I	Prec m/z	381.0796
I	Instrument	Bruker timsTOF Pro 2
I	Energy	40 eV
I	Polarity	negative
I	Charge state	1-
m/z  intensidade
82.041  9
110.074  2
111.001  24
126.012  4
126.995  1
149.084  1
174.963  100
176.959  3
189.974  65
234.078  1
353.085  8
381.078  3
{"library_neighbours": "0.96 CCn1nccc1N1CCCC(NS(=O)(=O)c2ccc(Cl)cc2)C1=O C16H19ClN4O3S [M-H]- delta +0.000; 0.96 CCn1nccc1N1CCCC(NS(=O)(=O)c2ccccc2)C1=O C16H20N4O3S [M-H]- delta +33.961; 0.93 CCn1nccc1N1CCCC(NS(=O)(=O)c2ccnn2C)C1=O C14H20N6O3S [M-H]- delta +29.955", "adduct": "[M-H]-", "candidate_formulas": "C9H18F4N6O2S2 (0.0 ppm), C16H19ClN4O3S (+0.6 ppm), C15H21Cl2F5O (-5.5 ppm), C11H17ClF2N8OS (-8.9 ppm); 183 CHNOPSFCl formulas within 10 ppm", "formula": "C16H19ClN4O3S", "fragments": "353.085 C15H18ClN4O2S-; 189.974 C6H5ClNO2S-; 174.963 C6H4ClO2S-; 111.001 C6H4Cl-; 82.041 C3H4N3-", "smiles": "CCn1nccc1N1CCCC(NS(=O)(=O)c2cccc(Cl)c2)C1=O"}
